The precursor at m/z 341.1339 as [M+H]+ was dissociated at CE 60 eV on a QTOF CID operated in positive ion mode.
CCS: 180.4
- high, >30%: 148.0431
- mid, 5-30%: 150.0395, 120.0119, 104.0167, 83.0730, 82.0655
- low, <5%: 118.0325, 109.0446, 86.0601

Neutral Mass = 340.1257
Precursor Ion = C16H22FN2O3S+
Fragments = 148.0431 C5H10NO2S+, 120.0119 C3H6NO2S+, 104.0167 C3H6NOS+, 83.0730 C5H9N+, 82.0655 C5H8N+
Formula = C16H21FN2O3S
Rdbe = 7
Smiles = O=C(CN1CCS(=O)(=O)CC1)N1CCCC1c1cccc(F)c1
Name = 4-{2-[2-(3-fluorophenyl)pyrrolidin-1-yl]-2-oxoethyl}-1lambda6-thiomorpholine-1,1-dione
